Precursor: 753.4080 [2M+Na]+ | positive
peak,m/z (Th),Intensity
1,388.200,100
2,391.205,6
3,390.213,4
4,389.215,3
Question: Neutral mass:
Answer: 365.2103
Question: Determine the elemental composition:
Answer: C22H27N3O2
Question: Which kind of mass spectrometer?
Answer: Bruker timsTOF Pro 2
Question: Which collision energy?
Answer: 20 eV
Question: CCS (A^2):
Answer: 276.8
